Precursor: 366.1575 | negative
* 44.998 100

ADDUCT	[M+HCOO]-
FORMULA	C18H19N5O
GROUPS	amide, benzene ring, pyrrolidine
SMILES	O=C(Cn1cccc1)N1CCC(n2cc(-c3ccccc3)nn2)C1
INSTRUMENT	Orbitrap ID-X
COLLISION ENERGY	15% (normalized)
